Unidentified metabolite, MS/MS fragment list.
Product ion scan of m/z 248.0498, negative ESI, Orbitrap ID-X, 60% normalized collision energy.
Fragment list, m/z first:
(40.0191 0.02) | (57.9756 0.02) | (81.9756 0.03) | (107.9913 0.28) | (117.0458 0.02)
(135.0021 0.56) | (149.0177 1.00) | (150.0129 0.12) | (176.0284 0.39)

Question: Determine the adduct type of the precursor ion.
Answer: [M-H]-
Question: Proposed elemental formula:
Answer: C11H11N3O2S
Question: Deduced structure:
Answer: O=C(O)C1CCCN1c1ncnc2sccc12
